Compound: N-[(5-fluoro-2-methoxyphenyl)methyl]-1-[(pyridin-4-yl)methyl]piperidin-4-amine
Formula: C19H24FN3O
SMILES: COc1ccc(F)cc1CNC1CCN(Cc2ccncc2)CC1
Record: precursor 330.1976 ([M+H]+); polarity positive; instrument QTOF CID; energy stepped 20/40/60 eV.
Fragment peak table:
# dominant
109.0451 [C7H6F+] / 139.0556 [C8H8FO+] / 175.1238 / 330.1979 [C19H25FN3O+]
# intermediate
83.0297 [C5H4F+] / 92.0499 [C6H6N+] / 111.0609 [C7H8F+]
# minor
106.0656 [C7H8N+] / 119.0608 [C7H7N2+] / 121.0765 [C7H9N2+]
CCS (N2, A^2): 176.9
